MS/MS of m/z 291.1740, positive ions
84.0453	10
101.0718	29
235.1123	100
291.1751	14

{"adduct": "[M+H]+", "neutral_mass": "290.1664", "candidate_formulas": "C13H23F5O (-0.6 ppm), C13H26N2O3S (+1.1 ppm), C8H21F3N6O2 (-3.7 ppm), C14H27O4P (+7.0 ppm); 14 CHNOPSFCl formulas within 10 ppm", "formula": "C13H26N2O3S", "fragments": "235.1123 C9H19N2O3S+, 101.0718 C4H9N2O+, 84.0453 C4H6NO+", "rdbe": "2", "smiles": "CC(C)(C)CS(=O)(=O)NC1CC(=O)N(C(C)(C)C)C1", "instrument": "Bruker timsTOF Pro 2", "collision_energy": "20/40/60 eV combined", "ccs": "168.1"}
